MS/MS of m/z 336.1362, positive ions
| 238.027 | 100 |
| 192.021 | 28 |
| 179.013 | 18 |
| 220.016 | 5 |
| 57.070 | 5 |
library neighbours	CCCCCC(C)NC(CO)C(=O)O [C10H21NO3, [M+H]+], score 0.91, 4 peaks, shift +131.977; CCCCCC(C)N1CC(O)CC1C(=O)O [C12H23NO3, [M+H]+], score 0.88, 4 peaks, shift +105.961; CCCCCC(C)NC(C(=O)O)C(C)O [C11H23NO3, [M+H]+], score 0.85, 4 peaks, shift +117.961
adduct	[M+H]+
formula	C18H22ClNO3
precursor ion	C18H23ClNO3+
fragments	238.027 C11H9ClNO3+, 220.016 C11H7ClNO2+, 192.021 C10H7ClNO+
smiles	CCCCCC(C)OC(=O)COc1ccc(Cl)c2cccnc12
name	Cloquintocet-mexyl
instrument	Orbitrap ID-X
collision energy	NCE 30%
